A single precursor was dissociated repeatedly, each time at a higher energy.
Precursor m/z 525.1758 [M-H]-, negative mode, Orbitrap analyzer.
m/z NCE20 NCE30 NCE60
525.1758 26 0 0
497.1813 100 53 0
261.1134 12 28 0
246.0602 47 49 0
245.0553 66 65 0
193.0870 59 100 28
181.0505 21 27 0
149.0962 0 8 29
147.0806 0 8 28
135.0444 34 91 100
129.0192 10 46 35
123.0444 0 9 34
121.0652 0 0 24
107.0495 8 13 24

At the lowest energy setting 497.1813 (C27H29O9-) is the base peak; at the highest, 135.0444 (C8H7O2-) is.
formula: C28H30O10
class: Steroids and steroid derivatives
np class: Terpenoids; Steroids
smiles: C1CC2C(CC3OC34CC=CC(=O)C24C)C23OCC4C(=O)OC5CC4(C)C(C2=O)C2(O3)C1(O)C(=O)OC52C
name: Physalin F
main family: Solanaceae
